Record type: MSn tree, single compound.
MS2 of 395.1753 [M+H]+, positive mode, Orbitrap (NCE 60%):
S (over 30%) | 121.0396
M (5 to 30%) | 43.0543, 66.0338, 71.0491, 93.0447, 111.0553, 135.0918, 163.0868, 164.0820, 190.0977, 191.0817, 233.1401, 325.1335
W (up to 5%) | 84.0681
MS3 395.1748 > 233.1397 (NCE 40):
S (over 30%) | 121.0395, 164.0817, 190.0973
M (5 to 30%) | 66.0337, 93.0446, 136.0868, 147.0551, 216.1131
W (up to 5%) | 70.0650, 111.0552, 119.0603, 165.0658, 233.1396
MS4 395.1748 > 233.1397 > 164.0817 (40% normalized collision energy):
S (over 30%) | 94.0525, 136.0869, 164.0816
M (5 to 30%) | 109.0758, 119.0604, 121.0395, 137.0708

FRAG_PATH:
C18H27N4O4S+ -(C6H10O3S)-> C12H17N4O+ -(C4H7N)-> C8H10N3O+
{"formula": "C18H26N4O4S", "smiles": "CC(C)C(=O)Nc1cc(C(=O)N2CCN(C3CCS(=O)(=O)C3)CC2)ccn1"}
